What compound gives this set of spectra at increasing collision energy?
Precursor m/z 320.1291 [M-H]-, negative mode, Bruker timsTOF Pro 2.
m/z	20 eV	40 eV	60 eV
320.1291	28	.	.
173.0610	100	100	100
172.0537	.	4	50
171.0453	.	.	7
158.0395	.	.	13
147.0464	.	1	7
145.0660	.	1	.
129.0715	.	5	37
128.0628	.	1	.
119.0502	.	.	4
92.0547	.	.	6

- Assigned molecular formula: C20H19NO3
- SMILES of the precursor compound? Cc1ccc(C)c(NC(=O)c2cc(=O)c3c(C)cc(C)cc3o2)c1
